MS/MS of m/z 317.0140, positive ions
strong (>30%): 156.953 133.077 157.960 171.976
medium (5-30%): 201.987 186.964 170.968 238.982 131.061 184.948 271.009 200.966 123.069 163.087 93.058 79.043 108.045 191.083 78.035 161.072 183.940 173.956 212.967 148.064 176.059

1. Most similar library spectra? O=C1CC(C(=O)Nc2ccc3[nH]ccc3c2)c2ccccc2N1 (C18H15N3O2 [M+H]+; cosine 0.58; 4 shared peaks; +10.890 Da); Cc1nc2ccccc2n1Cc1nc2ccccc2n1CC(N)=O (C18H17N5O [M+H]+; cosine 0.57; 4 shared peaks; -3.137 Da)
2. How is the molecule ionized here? [M+H]+
3. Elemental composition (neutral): C11H13BrN2O4
4. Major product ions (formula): 271.009 C10H12BrN2O2+; 238.982 C9H8BrN2O+; 200.966 C6H6BrN2O+; 184.948 C6H4BrNO+; 163.087 C9H11N2O+; 157.960 C5H5BrN+; 156.953 C5H4BrN+; 79.043 C5H5N+
5. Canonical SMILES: c1(C(=O)NC(C)(COC)C(=O)O)ccncc1Br
6. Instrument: Bruker timsTOF Pro 2
7. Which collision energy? 40 eV
8. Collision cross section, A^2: 164.2
